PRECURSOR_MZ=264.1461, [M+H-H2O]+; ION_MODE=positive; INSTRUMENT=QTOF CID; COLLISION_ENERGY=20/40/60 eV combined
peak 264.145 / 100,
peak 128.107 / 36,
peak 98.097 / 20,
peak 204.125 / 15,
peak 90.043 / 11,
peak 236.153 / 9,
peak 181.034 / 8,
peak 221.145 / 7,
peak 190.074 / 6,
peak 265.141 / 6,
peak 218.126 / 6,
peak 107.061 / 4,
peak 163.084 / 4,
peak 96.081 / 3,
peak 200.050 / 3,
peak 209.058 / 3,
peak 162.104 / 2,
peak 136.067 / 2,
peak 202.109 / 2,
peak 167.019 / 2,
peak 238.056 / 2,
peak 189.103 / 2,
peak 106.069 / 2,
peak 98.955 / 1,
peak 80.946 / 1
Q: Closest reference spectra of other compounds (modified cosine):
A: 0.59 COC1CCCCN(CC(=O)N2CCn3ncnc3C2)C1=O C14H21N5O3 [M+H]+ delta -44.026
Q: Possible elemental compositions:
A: C12H19N5O3 (+2.1 ppm), C12H27NO2S2 (+3.8 ppm), C10H16FN9 (-6.7 ppm), C12H22ClF2N3 (+8.4 ppm); 12 CHNOPSFCl formulas within 10 ppm
Q: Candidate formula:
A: C12H19N5O3
Q: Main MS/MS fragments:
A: 204.125 C10H14N5+, 190.074 C8H8N5O+, 128.107 C7H14NO+, 107.061 C6H7N2+, 98.097 C6H12N+
Q: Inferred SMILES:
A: COC1CCCCN(CC(=O)Nc2ncn(C)n2)C1=O
